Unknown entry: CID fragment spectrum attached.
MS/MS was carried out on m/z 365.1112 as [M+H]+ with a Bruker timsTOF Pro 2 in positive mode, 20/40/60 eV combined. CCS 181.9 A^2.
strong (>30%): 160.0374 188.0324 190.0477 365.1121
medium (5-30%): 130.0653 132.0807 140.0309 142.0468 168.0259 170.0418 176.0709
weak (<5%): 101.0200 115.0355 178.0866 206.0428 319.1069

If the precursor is [M+H]+, then M = 365.1112 - 1.0073 = 364.1039 Da.
Taking C18H15F3N2O3 from the 132 candidates at 10 ppm (+1.2 ppm error, RDBE 11).
Peak-by-peak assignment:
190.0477 C8H7F3NO+, loss of C10H9NO2
188.0324 C8H5F3NO+, loss of C10H11NO2
176.0709 C10H10NO2+, loss of C8H6F3NO
160.0374 C7H5F3N+, loss of C11H11NO3
142.0468 C7H6F2N+, loss of C11H10FNO3
140.0309 C7H4F2N+, loss of C11H12FNO3
130.0653 C9H8N+, loss of C9H8F3NO3
Observed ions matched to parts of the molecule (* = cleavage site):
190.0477 *C(=O)c1ccc(C(F)(F)F)nc1C
188.0324 *C(=O)c1ccc(C(F)(F)F)nc1C
176.0709 *N1Cc2ccccc2CC1C(=O)O
160.0374 *c1ccc(C(F)(F)F)nc1C
So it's N1(C(=O)c2ccc(C(F)(F)F)nc2C)Cc2ccccc2CC1C(=O)O, which fits C18H15F3N2O3.
